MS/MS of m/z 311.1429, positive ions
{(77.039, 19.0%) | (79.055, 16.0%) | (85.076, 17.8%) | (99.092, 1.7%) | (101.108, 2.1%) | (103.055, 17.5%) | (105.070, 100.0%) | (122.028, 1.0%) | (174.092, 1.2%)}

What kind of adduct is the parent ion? [M+H]+
Neutral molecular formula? C15H22N2O3S
Precursor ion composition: C15H23N2O3S+
What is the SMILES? Cc1cccc(CC(=O)N2CCN(S(C)(=O)=O)C(C)C2)c1
MS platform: Bruker timsTOF Pro 2
Energy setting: 60 eV
CCS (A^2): 166.6
